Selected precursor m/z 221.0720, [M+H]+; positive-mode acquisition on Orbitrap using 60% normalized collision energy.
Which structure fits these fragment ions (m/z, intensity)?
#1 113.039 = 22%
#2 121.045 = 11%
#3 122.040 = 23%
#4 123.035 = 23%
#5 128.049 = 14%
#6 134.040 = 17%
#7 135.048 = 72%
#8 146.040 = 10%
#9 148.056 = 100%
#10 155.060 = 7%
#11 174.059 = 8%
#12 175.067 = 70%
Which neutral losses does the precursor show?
CH2O2 (formic acid (or H2O + CO)) to 175.067
Molecular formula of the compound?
C11H9FN2O2
Write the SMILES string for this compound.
O=C(O)Cc1ccn(-c2ccc(F)cc2)n1
So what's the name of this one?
2-[1-(4-fluorophenyl)-1H-pyrazol-3-yl]acetic acid
